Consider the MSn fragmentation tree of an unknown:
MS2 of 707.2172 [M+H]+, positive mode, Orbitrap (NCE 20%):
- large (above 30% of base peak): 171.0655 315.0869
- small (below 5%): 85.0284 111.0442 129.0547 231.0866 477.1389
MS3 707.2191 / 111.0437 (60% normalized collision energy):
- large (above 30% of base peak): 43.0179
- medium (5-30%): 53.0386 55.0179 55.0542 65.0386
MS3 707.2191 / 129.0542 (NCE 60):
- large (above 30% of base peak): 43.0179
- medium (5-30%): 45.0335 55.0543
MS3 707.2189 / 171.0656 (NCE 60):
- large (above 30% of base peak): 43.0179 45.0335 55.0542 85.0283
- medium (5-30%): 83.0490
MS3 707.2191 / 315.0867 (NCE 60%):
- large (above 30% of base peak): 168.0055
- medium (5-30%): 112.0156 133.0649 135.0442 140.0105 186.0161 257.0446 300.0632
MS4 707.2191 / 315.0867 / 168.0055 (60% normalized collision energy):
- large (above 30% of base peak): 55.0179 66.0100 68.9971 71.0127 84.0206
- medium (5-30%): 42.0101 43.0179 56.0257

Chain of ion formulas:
C33H39O17+, minus C27H32O15 gives C6H7O2+
C33H39O17+, minus C27H30O14 gives C6H9O3+
C33H39O17+, minus C25H28O13 gives C8H11O4+
C33H39O17+, minus C16H24O11 gives C17H15O6+, minus C10H11O gives C7H4O5+
1. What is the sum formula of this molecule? C33H38O17
2. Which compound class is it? Flavonoids / Flavonoid glycosides
3. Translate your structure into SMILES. c1(OC2OC(COC3OC(C)C(O)C(OC(C)=O)C3OC(C)=O)C(O)C(O)C2O)cc2oc(-c3ccc(OC)cc3)cc(=O)c2c(O)c1OC
4. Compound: Isolinariinn C
